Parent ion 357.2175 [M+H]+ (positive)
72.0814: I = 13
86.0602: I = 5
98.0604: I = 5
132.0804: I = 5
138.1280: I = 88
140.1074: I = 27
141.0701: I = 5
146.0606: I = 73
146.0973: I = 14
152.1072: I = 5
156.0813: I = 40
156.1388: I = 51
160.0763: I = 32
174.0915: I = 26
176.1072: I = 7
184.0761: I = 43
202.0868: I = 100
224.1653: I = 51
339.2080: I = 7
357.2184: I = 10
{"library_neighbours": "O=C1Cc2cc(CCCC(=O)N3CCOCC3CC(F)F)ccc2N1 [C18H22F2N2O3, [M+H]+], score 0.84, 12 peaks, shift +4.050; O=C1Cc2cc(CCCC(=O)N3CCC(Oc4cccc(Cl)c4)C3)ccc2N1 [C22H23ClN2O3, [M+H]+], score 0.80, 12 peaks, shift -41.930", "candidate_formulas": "C21H28N2O3 (+0.6 ppm), C16H29ClN6O (+3.0 ppm), C17H34ClFO4 (-7.7 ppm), C17H24N8O (+8.2 ppm); 40 CHNOPSFCl formulas within 10 ppm", "formula": "C21H28N2O3", "rdbe": "9", "groups": "amide; lactam; benzene ring; morpholine", "smiles": "CC1(C)CN(C(=O)CCCc2ccc3c(c2)CC(=O)N3)C2CCCC2O1", "instrument": "Bruker timsTOF Pro 2", "collision_energy": "40 eV", "ccs": "188.6"}
